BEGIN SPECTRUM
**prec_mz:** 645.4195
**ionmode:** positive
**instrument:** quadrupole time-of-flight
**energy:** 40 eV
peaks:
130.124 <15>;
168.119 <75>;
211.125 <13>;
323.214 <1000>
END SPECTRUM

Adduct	[2M+H]+
Formula	C18H27FN2O2
Smiles	CC(CCc1cccc(F)c1)NC(=O)NC1CCC(CO)CC1
